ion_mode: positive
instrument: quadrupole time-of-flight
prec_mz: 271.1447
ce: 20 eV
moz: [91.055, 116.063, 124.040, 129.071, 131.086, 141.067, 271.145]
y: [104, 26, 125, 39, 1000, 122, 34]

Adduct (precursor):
[M+H]+
Q: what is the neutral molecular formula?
C16H18N2O2
Fragmentation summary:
141.067 C6H9N2O2+; 131.086 C10H11+; 129.071 C10H9+; 124.040 C6H6NO2+; 91.055 C7H7+
Q: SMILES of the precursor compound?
CCc1nc(C(=O)NC2CC(c3ccccc3)C2)co1
